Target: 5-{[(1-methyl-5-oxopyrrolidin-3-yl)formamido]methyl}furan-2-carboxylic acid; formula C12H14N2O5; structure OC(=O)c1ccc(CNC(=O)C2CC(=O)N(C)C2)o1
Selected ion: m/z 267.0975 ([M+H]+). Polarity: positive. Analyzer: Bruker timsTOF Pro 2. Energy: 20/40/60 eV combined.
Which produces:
69.035 / 2 C4H5O+ | 79.019 / 21 C5H3O+ | 81.035 / 12 C5H5O+ | 96.046 / 4 C5H6NO+ | 97.029 / 16 C5H5O2+ | 98.061 / 6 C5H8NO+ | 109.029 / 31 C6H5O2+ | 124.040 / 9 C6H6NO2+ | 125.025 / 100 C6H5O3+ | 126.056 / 5 C6H8NO2+ | 155.083 / 4 C7H11N2O2+ | 206.046 / 5 C10H8NO4+ | 220.061 / 6 C11H10NO4+ | 223.109 / 5 C11H15N2O3+ | 224.056 / 6 C10H10NO5+ | 249.088 / 74 C12H13N2O4+ | 267.099 / 32 C12H15N2O5+
